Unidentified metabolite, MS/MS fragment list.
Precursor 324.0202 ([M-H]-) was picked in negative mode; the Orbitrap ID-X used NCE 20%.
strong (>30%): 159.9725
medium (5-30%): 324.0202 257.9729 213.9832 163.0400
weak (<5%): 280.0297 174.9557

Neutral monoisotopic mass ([M-H]-): 324.0202 + 1.0073 = 325.0275 Da
Entry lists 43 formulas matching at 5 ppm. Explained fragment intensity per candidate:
C9H10F2N3O6P -0.2 ppm, 100%
C15H13Cl2NO3 +0.7 ppm, 99%
C10H10ClF2N3O5 -0.7 ppm, 100%
C10H12FNO8S +2.2 ppm, 100%
C13H9ClFN3O4 +2.8 ppm, 100%
Tie-break: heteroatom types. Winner C15H13Cl2NO3 (+0.7 ppm, RDBE 9); runner-up C9H10F2N3O6P needs more element kinds.
Taking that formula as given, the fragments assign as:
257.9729 C10H6Cl2NO3-, loss of C5H6
213.9832 C9H6Cl2NO-, loss of C6H6O2
163.0400 C9H7O3-, loss of C6H5Cl2N
159.9725 C6H4Cl2N-, loss of C9H8O3
Structural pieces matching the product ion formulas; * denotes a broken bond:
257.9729 *C(C(=O)O)C(*)C(=O)Nc1ccc(Cl)c(Cl)c1
163.0400 *C(=O)C1C2C=CC(C2)C1C(=O)O
159.9725 *Nc1ccc(Cl)c(Cl)c1
Everything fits O=C(O)C1C2C=CC(C2)C1C(=O)Nc1ccc(Cl)c(Cl)c1, a C15H13Cl2NO3 molecule.
